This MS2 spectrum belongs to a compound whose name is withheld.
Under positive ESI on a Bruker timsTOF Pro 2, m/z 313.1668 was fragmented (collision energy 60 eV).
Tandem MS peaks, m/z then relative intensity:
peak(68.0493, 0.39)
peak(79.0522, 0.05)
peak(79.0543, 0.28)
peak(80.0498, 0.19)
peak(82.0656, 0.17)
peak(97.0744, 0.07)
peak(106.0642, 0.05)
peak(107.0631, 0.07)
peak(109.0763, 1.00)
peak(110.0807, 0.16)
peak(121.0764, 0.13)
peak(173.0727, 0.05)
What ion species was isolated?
[M+H]+
What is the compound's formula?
C17H20N4O2
Groups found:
amide, lactam, benzene ring, pyrazole
Proposed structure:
Cc1cc(C)n(CC(=O)Nc2ccc(N3CCCC3=O)cc2)n1
